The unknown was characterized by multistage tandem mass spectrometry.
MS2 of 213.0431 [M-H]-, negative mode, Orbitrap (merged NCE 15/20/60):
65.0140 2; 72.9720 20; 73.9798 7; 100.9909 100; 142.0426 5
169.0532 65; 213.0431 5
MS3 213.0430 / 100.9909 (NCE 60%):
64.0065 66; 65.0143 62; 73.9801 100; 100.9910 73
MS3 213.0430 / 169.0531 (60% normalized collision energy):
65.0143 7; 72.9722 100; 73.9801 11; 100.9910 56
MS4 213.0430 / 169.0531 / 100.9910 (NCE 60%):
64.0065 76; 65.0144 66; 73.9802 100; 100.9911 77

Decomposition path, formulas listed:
C9H10ClN2O2-, minus C6H8O2 gives C3H2ClN2-
C9H10ClN2O2-, minus CO2 gives C8H10ClN2-, minus C5H8 gives C3H2ClN2-
formula: C9H11ClN2O2
smiles: O=C(O)c1c(Cl)cnn1C1CCCC1
name: 4-chloro-1-cyclopentyl-1H-pyrazole-5-carboxylic acid
